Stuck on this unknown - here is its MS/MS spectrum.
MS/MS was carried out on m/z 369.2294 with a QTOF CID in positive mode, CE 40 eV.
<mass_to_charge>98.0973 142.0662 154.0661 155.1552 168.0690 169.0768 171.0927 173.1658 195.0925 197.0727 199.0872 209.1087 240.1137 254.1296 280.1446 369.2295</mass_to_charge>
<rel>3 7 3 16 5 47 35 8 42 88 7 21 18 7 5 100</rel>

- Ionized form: [M+H]+
- Monoisotopic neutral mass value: 368.2212
- formula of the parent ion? C21H29N4O2+
- Main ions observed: 209.1087 C14H13N2+, 197.0727 C12H9N2O+, 195.0925 C13H11N2+, 171.0927 C11H11N2+, 169.0768 C11H9N2+
- Calculated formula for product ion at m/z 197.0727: C12H9N2O+
- What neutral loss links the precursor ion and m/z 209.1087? C7H16N2O2
- Identify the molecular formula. C21H28N4O2
- RDBE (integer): 10
- Functional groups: amide, alcohol, tertiary amine, aniline nitrogen, benzene ring, pyridine, piperazine
- Predicted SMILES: CC1CN(CC(C)(C)O)CCN1C(=O)c1ccnc(-c2ccccc2)c1N
- Record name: 1-[4-(3-amino-2-phenylpyridine-4-carbonyl)-3-methylpiperazin-1-yl]-2-methylpropan-2-ol
